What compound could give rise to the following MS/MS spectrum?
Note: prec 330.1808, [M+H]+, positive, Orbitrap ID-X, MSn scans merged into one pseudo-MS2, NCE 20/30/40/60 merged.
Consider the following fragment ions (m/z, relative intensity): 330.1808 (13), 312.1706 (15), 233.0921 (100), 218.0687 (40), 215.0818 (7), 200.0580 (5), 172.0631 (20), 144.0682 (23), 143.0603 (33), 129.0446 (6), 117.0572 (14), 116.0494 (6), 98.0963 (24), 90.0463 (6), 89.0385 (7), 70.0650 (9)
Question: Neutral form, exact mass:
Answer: 329.1739
Question: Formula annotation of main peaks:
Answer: 312.1706 C18H22N3O2+, 215.0818 C12H11N2O2+, 172.0631 C10H8N2O+, 144.0682 C9H8N2+, 143.0603 C9H7N2+, 98.0963 C6H12N+, 89.0385 C7H5+, 70.0650 C4H8N+
Question: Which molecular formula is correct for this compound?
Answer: C18H23N3O3
Question: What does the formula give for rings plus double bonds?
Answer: 9
Question: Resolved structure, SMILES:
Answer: COc1ccc(C)cc1-n1cnc(C(=O)N2CCCC2(C)CO)c1
